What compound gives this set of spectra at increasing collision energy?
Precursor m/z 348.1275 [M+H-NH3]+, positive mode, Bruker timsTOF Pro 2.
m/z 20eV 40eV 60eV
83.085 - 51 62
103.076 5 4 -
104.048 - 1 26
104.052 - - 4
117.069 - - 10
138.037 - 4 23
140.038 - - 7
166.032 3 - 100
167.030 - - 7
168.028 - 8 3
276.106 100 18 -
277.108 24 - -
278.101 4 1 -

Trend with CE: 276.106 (C15H18NO2S+) dominant early, 166.032 (C8H8NOS+) dominant late.
Q: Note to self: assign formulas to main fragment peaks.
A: 276.106 C15H18NO2S+; 166.032 C8H8NOS+; 138.037 C7H8NS+; 83.085 C6H11+
Q: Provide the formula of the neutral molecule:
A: C18H24N2O4S
Q: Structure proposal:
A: CC(OC(=O)c1c(NC(=O)C2CCCCC2)sc2c1CCC2)C(N)=O
Q: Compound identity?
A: 1-carbamoylethyl 2-cyclohexaneamido-4H,5H,6H-cyclopenta[b]thiophene-3-carboxylate
